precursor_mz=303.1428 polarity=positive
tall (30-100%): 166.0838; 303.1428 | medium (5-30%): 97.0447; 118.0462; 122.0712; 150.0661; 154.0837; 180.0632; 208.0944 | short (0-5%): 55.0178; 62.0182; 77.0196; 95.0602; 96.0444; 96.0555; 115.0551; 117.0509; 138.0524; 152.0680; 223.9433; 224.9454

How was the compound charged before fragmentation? [M+H]+. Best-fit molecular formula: C13H17F3N4O. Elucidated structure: O=C(C1CCc2nncn2C1)N1CCC(C(F)(F)F)CC1. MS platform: Orbitrap ID-X. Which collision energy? stepped or merged NCE 20/45/60.
